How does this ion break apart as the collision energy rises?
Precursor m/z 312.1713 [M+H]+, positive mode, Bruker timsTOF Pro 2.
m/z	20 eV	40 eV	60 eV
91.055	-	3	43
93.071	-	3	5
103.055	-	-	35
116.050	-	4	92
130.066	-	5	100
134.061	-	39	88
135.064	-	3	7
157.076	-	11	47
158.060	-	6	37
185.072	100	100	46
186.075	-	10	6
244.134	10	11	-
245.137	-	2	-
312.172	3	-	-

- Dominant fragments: 244.134 C15H18NO2+, 185.072 C11H9N2O+, 157.076 C10H9N2+, 134.061 C8H8NO+, 116.050 C8H6N+, 103.055 C8H7+, 91.055 C7H7+
- Formula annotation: C18H21N3O2
- Annotated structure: O=C(c1ccccc1Cn1cccn1)N1C2CCC1C(CO)C2
